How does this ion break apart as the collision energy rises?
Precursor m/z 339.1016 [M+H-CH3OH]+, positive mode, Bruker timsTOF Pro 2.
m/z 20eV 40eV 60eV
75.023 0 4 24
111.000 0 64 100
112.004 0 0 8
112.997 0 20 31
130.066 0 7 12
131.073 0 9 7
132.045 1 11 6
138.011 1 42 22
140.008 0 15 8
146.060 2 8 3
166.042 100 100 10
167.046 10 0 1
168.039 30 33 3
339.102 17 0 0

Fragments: 132.045 C8H6NO+, 130.066 C9H8N+, 111.000 C6H4Cl+, 75.023 C6H3+
Formula: C19H19ClN4O2
Smiles: c1ccc(NC(=O)c2nnn(-c3cccc(Cl)c3)c2CC)cc1COC
